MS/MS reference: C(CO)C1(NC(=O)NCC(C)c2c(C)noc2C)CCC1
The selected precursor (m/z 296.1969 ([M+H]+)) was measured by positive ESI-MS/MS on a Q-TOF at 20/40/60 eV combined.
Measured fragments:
INTENSE: 79.054, 81.070, 96.081, 116.107, 138.092, 155.118, 181.098, 198.124. MODERATE: 77.039, 95.073, 99.081, 278.187, 296.197. FAINT: 80.050, 94.065, 110.060.
Ion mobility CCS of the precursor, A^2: 164.3
